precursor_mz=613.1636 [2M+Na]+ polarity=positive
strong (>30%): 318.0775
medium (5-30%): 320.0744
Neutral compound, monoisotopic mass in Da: 295.0878
What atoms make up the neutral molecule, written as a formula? C14H17NO4S
Identify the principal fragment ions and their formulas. 318.0775 C14H17NNaO4S+
Instrument: Bruker timsTOF Pro 2
Energy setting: 20 eV
Collision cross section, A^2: 224.9
